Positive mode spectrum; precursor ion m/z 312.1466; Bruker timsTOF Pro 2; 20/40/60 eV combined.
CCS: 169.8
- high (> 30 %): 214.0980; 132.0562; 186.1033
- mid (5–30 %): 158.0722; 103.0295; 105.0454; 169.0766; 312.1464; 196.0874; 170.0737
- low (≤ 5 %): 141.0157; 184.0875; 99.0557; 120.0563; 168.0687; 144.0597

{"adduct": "[M+H]+", "formula": "C16H17N5O2", "smiles": "c1(C#N)cccnc1N1CCC(C(=O)Nc2cc(C)on2)CC1"}
